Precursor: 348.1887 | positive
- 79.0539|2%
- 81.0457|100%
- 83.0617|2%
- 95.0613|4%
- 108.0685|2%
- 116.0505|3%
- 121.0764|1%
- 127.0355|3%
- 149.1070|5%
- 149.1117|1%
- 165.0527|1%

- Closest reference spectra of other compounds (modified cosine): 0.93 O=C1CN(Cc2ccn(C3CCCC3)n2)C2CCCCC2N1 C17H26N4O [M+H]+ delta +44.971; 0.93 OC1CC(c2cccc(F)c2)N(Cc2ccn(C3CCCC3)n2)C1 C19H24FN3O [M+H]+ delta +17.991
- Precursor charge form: [M+H]+
- Which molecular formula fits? C19H23F2N3O
- Annotated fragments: 149.1070 C9H13N2+
- What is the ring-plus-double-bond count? 9
- Present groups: alcohol; tertiary amine; benzene ring; pyrrolidine; pyrazole; aryl fluoride
- What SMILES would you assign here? OC1CC(c2ccc(F)c(F)c2)N(Cc2ccn(C3CCCC3)n2)C1
- MS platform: Bruker timsTOF Pro 2
- Which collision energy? 60 eV
- CCS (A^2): 180.4
